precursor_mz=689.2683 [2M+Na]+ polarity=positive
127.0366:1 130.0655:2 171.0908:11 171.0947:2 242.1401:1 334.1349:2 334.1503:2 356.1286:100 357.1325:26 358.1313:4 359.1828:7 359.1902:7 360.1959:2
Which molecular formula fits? C16H17F2N5O
Substructures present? amide, benzene ring, aryl fluoride
Translate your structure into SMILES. O=C(c1nc2n(n1)CCCN2)N(Cc1ccc(F)cc1F)C1CC1
Instrument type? Bruker timsTOF Pro 2
Which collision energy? 60 eV
CCS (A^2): 256.8
